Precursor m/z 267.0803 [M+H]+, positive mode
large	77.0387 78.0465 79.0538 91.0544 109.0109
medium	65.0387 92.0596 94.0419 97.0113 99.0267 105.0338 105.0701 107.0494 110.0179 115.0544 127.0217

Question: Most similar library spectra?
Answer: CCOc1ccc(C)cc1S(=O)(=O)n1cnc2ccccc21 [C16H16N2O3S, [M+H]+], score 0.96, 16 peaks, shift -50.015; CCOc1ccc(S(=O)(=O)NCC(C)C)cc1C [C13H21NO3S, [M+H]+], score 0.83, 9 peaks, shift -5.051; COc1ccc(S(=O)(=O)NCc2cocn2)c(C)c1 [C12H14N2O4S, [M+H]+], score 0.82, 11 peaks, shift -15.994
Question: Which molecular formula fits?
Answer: C12H14N2O3S
Question: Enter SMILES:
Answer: CCOc1ccc(C)cc1S(=O)(=O)n1ccnc1
Question: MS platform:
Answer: Bruker timsTOF Pro 2
Question: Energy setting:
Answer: 60 eV
Question: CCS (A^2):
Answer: 156.2
